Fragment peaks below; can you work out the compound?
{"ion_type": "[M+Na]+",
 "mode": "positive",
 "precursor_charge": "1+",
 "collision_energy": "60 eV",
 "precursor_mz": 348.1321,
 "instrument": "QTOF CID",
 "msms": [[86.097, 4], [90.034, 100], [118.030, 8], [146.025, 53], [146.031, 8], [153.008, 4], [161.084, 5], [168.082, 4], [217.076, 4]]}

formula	C18H19N3O3
groups	amide, benzene ring
smiles	O=C(NC1CC1)c1ccccc1NC(=O)c1noc2c1CCCC2
